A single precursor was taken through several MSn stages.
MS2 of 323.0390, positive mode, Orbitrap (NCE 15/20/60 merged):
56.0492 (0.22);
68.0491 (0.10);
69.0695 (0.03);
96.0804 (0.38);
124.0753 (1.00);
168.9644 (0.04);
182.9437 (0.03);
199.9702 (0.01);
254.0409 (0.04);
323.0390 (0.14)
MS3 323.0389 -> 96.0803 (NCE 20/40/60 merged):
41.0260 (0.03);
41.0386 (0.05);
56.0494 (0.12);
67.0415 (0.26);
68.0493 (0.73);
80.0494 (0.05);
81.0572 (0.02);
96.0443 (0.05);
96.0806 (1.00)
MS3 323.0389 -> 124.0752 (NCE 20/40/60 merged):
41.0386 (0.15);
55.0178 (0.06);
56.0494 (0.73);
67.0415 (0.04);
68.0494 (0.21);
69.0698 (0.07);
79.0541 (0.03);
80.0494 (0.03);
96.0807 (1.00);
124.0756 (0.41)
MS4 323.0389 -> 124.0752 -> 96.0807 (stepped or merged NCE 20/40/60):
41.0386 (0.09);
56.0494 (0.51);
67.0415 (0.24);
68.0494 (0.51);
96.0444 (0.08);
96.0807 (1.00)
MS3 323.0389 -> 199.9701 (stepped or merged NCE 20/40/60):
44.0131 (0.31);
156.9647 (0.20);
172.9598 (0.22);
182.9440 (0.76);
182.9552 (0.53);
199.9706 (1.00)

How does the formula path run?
C14H16BrN2O2+ -(C8H6BrNO2)-> C6H10N+
C14H16BrN2O2+ -(C7H6BrNO)-> C7H10NO+ -(CO)-> C6H10N+
C14H16BrN2O2+ -(C7H9NO)-> C7H7BrNO+
1. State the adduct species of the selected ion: [M+H]+
2. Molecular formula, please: C14H15BrN2O2
3. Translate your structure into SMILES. O=C(NC1CC(=O)N(C2CC2)C1)c1ccc(Br)cc1
